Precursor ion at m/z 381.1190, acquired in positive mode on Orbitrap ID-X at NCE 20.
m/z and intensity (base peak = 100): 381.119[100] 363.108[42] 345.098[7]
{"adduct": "[M+H]+", "formula": "C19H16N4O5", "smiles": "O=C(O)Cc1ccc(Nc2nccc(Nc3ccc(O)c(C(=O)O)c3)n2)cc1"}
